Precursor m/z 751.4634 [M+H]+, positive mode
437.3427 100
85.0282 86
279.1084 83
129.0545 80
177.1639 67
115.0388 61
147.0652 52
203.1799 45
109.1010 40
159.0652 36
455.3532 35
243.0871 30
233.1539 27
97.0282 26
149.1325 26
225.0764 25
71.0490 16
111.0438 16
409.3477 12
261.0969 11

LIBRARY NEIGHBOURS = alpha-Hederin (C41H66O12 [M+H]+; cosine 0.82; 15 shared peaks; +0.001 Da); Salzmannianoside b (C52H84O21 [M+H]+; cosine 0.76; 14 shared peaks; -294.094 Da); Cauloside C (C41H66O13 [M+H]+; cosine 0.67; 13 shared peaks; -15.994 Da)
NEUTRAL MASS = 750.4554
FORMULA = C41H66O12
PRECURSOR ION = C41H67O12+
NP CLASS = Terpenoids; Triterpenoids; Lupane triterpenoids
GROUPS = carboxylic acid, alcohol, glycoside, steroid-type tetracycle
NAME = Pulchinenoside A
SMILES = C12(C(=O)O)CCC(C(=C)C)C1C1CCC3C4(C)CCC(OC5OCC(O)C(O)C5OC5OC(C)C(O)C(O)C5O)C(C)(CO)C4CCC3(C)C1(C)CC2
REPORTED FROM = Pulsatilla cernua, Pulsatilla chinensis
INSTRUMENT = Orbitrap ID-X
COLLISION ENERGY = NCE 15%
